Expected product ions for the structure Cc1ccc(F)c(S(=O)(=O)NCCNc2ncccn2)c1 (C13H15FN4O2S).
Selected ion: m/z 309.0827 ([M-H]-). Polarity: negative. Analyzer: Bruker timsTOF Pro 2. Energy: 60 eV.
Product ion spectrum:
188.0231 2.4 | 188.0191 2.6 | 188.0164 2.3 | 168.0148 4.2 | 136.0393 4.1 | 124.0550 6.6 | 105.0344 9.8 | 94.0418 100.0 | 92.0255 2.4 | 79.9839 4.9 | 78.9753 4.1 | 77.9659 93.0 | 63.9618 3.0
